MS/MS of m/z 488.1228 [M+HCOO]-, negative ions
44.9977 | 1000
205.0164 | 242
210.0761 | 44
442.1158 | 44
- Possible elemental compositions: C22H22ClN3O5 (-0.5 ppm), C15H19ClFN9O4 (+3.0 ppm), C11H25Cl2F2N7O5 (-3.7 ppm); 125 CHNOPSFCl formulas within 5 ppm
- Write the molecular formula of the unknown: C22H22ClN3O5
- Losses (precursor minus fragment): CH2O2 (formic acid from the adduct) to 442.1158
- Structure, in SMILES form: COc1cc(C(=O)NCCn2nc(-c3ccc(Cl)cc3)ccc2=O)cc(OC)c1OC
- Instrument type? Orbitrap ID-X
- CE: NCE 20%
